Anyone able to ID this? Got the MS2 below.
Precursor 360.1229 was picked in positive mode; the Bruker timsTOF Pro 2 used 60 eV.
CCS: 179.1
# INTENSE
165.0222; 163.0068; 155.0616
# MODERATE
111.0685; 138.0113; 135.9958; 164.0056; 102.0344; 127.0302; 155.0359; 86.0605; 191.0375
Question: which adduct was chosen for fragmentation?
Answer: [M+H]+
Question: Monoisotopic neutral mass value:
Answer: 359.1149
Question: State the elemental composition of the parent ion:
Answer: C17H19ClN5O2+
Question: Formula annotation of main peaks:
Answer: 165.0222 C8H6ClN2+; 163.0068 C8H4ClN2+; 138.0113 C7H5ClN+
Question: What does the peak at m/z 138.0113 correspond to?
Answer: C7H5ClN+
Question: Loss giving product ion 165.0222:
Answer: C9H13N3O2
Question: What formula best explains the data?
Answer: C17H18ClN5O2
Question: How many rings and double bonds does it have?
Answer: 11
Question: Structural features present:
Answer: tertiary amine; aniline nitrogen; nitrile; benzene ring; morpholine; aryl chloride
Question: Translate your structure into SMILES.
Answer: Cc1noc(C2COCCN2C2CN(c3cccc(Cl)c3C#N)C2)n1
